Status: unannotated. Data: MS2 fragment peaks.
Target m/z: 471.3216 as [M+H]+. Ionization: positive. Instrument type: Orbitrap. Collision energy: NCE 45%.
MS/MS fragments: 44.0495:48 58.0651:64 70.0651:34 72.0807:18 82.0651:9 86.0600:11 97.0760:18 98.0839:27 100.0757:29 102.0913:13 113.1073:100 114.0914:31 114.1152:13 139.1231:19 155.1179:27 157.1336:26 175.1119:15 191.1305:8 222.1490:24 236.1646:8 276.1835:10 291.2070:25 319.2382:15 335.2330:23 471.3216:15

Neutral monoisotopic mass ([M+H]+): 471.3216 - 1.0073 = 470.3143 Da
Q: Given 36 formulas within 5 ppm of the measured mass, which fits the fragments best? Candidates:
C28H42N2O4 -0.3 ppm, 100%
C23H43ClN6O2 +1.5 ppm, 100%
C21H42N8O2S -1.7 ppm, 100%
Tie-break: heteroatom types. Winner C28H42N2O4 (-0.3 ppm, RDBE 9); runner-up C23H43ClN6O2 needs more element kinds.
Subformula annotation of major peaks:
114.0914 C6H12NO+, loss of C22H31NO3
113.1073 C6H13N2+, loss of C22H30O4
100.0757 C5H10NO+, loss of C23H33NO3
98.0839 C5H10N2+, loss of C23H33O4
70.0651 C4H8N+, loss of C24H35NO4
58.0651 C3H8N+, loss of C25H35NO4
44.0495 C2H6N+, loss of C26H37NO4
Spectrum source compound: Cc1cc(C)c(OCC(O)CN2CCN(CC(O)COc3c(C)cc(C)cc3C)CC2)c(C)c1, C28H42N2O4.
